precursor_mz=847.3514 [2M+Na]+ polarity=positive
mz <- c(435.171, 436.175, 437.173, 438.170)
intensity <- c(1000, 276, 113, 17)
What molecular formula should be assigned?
C23H28N2O3S
Instrument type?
Bruker timsTOF Pro 2
Energy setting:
60 eV
CCS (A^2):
285.1
